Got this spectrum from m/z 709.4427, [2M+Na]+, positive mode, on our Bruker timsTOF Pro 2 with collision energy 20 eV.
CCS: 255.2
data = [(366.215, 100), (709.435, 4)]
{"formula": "C20H29N3O2", "precursor_ion": "C40H58N6NaO4+"}
